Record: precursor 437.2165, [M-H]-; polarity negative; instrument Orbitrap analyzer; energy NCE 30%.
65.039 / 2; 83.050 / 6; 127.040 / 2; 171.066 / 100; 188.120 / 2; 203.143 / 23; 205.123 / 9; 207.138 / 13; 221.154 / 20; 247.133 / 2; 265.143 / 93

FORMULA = C23H34O8
FRAGMENTS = 265.143 C15H21O4-; 221.154 C14H21O2-; 207.138 C13H19O2-; 203.143 C14H19O-; 171.066 C8H11O4-
SMILES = CC(O)C(O)C=CC=CC(=O)OC1C=C(C(=O)O)C(O)(CO)C2(C)CCCC(C)(C)C12
